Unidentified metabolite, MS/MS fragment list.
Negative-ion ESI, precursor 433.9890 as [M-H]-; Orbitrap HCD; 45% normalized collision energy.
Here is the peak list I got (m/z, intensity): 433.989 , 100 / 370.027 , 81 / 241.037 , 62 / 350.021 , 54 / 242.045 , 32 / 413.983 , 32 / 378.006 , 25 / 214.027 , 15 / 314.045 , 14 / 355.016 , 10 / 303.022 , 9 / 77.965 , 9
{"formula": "C19H11ClFNO6S", "smiles": "O=c1c2c(O)cccc2oc2cc(NS(=O)(=O)c3cccc(Cl)c3F)cc(O)c12", "name": "PGAM1-IN-1"}
